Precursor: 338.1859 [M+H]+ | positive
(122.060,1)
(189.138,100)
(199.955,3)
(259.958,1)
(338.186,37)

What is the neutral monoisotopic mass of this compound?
337.1790
Anyone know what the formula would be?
C20H23N3O2
Which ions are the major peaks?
189.138 C12H17N2+
In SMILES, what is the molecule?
CCc1ccc(N(C(=O)Nc2ccccc2OC)C2=NCCC2)cc1
Known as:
1-(3,4-dihydro-2H-pyrrol-5-yl)-1-(4-ethylphenyl)-3-(2-methoxyphenyl)urea
Instrument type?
Orbitrap ID-X
Which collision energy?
NCE 20
